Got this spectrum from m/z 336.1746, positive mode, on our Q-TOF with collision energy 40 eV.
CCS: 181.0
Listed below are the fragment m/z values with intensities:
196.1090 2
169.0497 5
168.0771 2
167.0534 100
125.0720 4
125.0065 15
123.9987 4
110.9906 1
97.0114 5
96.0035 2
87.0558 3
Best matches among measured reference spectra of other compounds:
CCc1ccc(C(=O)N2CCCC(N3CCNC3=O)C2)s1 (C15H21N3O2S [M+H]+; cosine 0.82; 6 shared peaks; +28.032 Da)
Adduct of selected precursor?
[M+H]+
Give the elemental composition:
C17H25N3O2S
Which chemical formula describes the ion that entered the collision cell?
C17H26N3O2S+
Major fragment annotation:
167.0534 C9H11OS+, 125.0720 C6H9N2O+, 125.0065 C6H5OS+, 97.0114 C5H5S+
2D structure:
CC(C)Cc1ccc(C(=O)N2CCC(N3CCNC3=O)CC2)s1
Compound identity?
1-{1-[5-(2-methylpropyl)thiophene-2-carbonyl]piperidin-4-yl}imidazolidin-2-one
